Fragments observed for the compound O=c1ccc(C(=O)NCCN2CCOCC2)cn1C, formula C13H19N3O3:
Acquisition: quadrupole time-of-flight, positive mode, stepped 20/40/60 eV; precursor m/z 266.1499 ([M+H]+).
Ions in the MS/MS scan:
              mz    abundance (%)       Annotation
--------------------------------------------------
         80.0495              4.4           C5H6N+
         95.0130             14.7
        108.0447             12.0          C6H6NO+
        135.0558              3.9         C7H7N2O+
        136.0398             71.0         C7H6NO2+
        179.0820            100.0       C9H11N2O2+
        266.1502             25.1      C13H20N3O3+
Collision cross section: 165.4
